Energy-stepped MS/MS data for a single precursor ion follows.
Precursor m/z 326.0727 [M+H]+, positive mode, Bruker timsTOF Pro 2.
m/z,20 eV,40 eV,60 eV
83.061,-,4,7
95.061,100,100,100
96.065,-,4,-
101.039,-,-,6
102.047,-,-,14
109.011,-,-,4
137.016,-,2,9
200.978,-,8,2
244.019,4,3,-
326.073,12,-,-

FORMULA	C14H16ClN3O2S
SMILES	CN(Cc1ccnn1C)C1CS(=O)(=O)c2ccc(Cl)cc21
